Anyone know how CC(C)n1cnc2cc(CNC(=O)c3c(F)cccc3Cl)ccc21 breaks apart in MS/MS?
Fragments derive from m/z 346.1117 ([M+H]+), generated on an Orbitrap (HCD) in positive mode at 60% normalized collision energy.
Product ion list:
131.060	999
304.064	106
132.068	64
156.985	62
